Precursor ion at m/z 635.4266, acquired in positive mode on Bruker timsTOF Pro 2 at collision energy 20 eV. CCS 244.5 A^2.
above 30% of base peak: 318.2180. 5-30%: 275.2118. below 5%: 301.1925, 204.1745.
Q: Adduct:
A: [2M+H]+
Q: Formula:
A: C18H27N3O2
Q: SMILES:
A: CC(NC(N)=O)C(=O)N1CCC(Cc2ccc(C(C)C)cc2)C1
